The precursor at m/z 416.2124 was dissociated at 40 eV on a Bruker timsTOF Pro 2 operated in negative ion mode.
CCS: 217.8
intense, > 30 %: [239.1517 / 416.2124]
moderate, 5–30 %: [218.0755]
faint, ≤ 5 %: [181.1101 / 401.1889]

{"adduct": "[M-H]-", "neutral_mass": "417.2198", "formula": "C21H31N5O2S", "smiles": "CC1CN(CC(C)(C)O)CCN1C(=O)Nc1nnc(C(C)(C)c2ccccc2)s1"}
